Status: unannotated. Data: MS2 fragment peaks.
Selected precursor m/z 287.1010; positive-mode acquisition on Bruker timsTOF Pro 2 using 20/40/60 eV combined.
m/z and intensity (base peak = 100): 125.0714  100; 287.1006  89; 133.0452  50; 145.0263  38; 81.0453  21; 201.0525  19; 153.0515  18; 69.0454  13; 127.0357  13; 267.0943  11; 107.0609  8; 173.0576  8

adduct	[M+H]+
neutral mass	286.0929
precursor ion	C13H14F3N2O2+
fragments	145.0263 C7H4F3+; 125.0714 C6H9N2O+; 81.0453 C4H5N2+
formula	C13H13F3N2O2
rdbe	7
groups	alcohol, benzene ring, pyrazole, trifluoromethyl
name	1-(1H-pyrazol-1-yl)-3-[3-(trifluoromethyl)phenoxy]propan-2-ol
smiles	FC(F)(F)c1cccc(OCC(O)Cn2cccn2)c1
